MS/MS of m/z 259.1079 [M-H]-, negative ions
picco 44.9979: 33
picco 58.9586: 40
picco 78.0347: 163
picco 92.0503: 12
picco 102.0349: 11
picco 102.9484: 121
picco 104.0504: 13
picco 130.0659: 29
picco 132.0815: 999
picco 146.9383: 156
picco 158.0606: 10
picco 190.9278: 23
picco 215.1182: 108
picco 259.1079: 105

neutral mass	260.1161
candidate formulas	C11H20ClF3O (-1.2 ppm), C14H19ClF2 (+3.2 ppm), C14H16N2O3 (-3.5 ppm); 10 CHNOPSFCl formulas within 5 ppm
formula	C14H16N2O3
smiles	O=C(O)C1CCC(=O)N(C2CC2)C1c1ccncc1
instrument	Orbitrap ID-X, MSn scans merged into one pseudo-MS2
collision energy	stepped or merged NCE 20/30/40/60
